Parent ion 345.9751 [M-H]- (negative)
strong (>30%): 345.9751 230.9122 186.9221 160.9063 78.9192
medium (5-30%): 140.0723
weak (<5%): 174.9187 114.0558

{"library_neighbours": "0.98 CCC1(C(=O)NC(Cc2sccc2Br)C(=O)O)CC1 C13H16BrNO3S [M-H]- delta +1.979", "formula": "C12H14BrNO4S", "fragments": "230.9122 C7H4BrO2S-, 186.9221 C6H4BrS-, 160.9063 C4H2BrS-, 140.0723 C7H10NO2-, 78.9192 Br-", "rdbe": "6", "smiles": "O=C(O)C(Cc1sccc1Br)NC(=O)C1CCCO1", "instrument": "Bruker timsTOF Pro 2", "collision_energy": "stepped 20/40/60 eV", "ccs": "165.4"}
